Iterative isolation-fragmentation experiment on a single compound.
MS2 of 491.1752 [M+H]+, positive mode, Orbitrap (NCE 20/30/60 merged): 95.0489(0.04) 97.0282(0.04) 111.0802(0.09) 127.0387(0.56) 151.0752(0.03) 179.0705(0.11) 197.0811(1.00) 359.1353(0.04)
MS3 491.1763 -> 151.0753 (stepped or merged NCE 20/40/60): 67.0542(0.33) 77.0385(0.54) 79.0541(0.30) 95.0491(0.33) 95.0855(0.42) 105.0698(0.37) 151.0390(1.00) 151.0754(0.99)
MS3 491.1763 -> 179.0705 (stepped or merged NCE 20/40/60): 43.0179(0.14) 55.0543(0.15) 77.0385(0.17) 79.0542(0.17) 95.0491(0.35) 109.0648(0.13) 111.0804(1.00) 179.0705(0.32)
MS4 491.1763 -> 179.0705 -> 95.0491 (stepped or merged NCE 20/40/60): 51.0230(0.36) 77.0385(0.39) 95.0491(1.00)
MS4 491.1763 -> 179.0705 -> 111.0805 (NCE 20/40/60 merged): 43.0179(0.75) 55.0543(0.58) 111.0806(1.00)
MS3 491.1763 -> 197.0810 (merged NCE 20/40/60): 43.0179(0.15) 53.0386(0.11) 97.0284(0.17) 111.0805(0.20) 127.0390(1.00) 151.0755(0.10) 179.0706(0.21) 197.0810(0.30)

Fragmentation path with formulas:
C21H31O13+ -(C12H20O11)-> C9H11O2+
C21H31O13+ -(C11H20O10)-> C10H11O3+ -(C4H4O2)-> C6H7O+
C21H31O13+ -(C11H20O10)-> C10H11O3+ -(C3O2)-> C7H11O+
C21H31O13+ -(C11H18O9)-> C10H13O4+
formula: C21H30O13
smiles: C=CC1C(OC2OC(COC3OCC(O)(CO)C3O)C(O)C(O)C2O)OC=C2C(=O)OCCC21
name: 6'-O-beta-D-Apiofuranosylsweroside
main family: Caprifoliaceae
